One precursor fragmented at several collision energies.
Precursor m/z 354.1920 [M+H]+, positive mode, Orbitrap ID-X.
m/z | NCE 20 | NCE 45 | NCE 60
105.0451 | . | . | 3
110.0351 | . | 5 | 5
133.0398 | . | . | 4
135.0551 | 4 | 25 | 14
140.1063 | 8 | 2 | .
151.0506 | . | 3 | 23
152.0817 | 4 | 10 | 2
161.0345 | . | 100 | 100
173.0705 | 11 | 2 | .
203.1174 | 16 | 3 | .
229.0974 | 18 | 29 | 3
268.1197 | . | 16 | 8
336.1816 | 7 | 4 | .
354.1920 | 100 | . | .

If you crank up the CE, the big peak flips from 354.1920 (C19H24N5O2+) to 161.0345 (C8H5N2O2+).
{"fragments": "268.1197 C14H14N5O+, 229.0974 C13H13N2O2+, 203.1174 C12H15N2O+, 173.0705 C10H9N2O+, 161.0345 C8H5N2O2+, 135.0551 C7H7N2O+", "formula": "C19H23N5O2", "smiles": "CC(C)c1cc(NC(=O)c2ccc3c(c2)[nH]c(=O)n3C2CCCC2)n[nH]1"}
